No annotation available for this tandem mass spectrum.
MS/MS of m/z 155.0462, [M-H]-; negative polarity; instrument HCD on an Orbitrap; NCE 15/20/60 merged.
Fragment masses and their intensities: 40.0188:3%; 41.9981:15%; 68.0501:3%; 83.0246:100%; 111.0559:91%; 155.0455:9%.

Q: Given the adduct [M-H]-, what is the neutral mass? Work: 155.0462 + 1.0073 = 156.0535 Da.
There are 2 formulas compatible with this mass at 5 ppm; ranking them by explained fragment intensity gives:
C6H8N2O3 -0.1 ppm, 100%
C4H10F2N2S +1.3 ppm, 3%
The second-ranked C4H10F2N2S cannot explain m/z 83.0246, whereas C6H8N2O3 assigns it as C3H3N2O-.
Fragment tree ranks C6H8N2O3 first (-0.1 ppm, RDBE 4).
With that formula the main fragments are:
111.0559 C5H7N2O-, loss of carbon dioxide (CO2)
83.0246 C3H3N2O-, loss of C3H4O2
41.9981 CNO-, loss of C5H7NO2; cyanate
Likely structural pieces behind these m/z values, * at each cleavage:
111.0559 *c1c[nH]c(=O)n1CC
83.0246 *c1c[nH]c(=O)n1*
Identification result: 1-ethyl-2-hydroxy-1H-imidazole-5-carboxylic acid (C6H8N2O3) with SMILES CCn1c(C(=O)O)c[nH]c1=O.
